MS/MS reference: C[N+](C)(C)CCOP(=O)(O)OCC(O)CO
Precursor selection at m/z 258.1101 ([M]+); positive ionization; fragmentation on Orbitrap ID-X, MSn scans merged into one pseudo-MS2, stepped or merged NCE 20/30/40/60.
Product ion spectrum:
mass | Rel. Int. | annotation
--- | --- | ---
44.0495 | 15 | C2H6N+
45.0335 | 20 | C2H5O+
58.0651 | 23 | C3H8N+
60.0808 | 38 | C3H10N+
86.0962 | 13 | C5H12N+
104.1069 | 100 | C5H14NO+
124.9997 | 14 | C2H6O4P+
184.0734 | 15 | C5H15NO4P+
